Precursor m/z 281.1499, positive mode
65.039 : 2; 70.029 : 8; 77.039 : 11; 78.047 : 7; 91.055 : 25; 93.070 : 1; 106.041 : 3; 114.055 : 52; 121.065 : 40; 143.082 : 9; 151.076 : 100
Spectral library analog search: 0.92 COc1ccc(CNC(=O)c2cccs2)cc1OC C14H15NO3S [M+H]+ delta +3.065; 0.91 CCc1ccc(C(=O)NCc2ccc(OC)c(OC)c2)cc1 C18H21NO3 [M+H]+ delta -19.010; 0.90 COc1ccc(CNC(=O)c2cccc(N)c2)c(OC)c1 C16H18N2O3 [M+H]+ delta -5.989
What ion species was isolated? [M+H]+
Which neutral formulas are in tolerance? C14H20N2O4 (+1.1 ppm), C15H16N6 (-3.6 ppm), C15H21FN2S (+6.0 ppm), C14H23ClF2O (+7.4 ppm); 18 CHNOPSFCl formulas within 10 ppm
Chemical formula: C14H20N2O4
Fragment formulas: 151.076 C9H11O2+, 121.065 C8H9O+, 114.055 C5H8NO2+
Characteristic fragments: 121.065 = methoxybenzyl, 91.055 = benzyl/tropylium, 77.039 = phenyl
Q: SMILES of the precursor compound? COc1ccc(CNC(=O)N2CCOCC2)c(OC)c1
Name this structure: N-[(2,4-dimethoxyphenyl)methyl]morpholine-4-carboxamide
Instrument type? Bruker timsTOF Pro 2
Which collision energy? stepped 20/40/60 eV
CCS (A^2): 165.7
